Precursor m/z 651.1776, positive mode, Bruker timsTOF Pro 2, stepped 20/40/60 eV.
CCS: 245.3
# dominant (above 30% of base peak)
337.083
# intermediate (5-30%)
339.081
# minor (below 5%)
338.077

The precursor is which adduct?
[2M+Na]+
Monoisotopic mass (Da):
314.0936
What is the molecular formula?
C13H18N2O5S
